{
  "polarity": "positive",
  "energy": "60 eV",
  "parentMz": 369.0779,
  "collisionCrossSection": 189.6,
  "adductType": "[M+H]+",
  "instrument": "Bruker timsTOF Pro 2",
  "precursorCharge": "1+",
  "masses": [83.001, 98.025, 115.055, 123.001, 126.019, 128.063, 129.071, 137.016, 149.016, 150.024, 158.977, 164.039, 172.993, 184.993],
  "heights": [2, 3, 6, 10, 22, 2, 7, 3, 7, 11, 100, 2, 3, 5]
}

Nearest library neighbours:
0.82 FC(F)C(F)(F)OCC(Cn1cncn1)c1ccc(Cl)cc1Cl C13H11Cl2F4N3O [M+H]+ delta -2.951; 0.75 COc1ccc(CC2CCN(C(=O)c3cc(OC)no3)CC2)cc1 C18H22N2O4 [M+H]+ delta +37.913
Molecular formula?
C17H18Cl2N2O3
Give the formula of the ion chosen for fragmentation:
C17H19Cl2N2O3+
What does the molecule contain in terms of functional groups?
amide; methoxy; benzene ring; piperidine; aryl chloride
Annotation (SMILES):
Clc1ccc(Cl)c(CC2CCN(C(=O)c3cc(OC)no3)CC2)c1
